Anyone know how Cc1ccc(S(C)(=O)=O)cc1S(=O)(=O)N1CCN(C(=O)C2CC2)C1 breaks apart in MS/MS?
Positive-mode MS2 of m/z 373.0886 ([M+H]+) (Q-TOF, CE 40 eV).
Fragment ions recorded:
|M/Z|norm. int. %|
|-----|-----|
|69.034|47.8|
|107.050|31.9|
|112.076|69.9|
|136.032|3.1|
|155.016|2.4|
|169.033|58.4|
|187.043|7.1|
|197.039|20.0|
|232.995|18.2|
|276.036|90.9|
|305.064|100.0|
